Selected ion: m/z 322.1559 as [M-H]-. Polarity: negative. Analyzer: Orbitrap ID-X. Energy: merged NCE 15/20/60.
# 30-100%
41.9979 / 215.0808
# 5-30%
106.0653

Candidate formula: C19H21N3O2. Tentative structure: Cc1ccccc1NC(=O)NCC(O)c1ccc2c(ccn2C)c1.
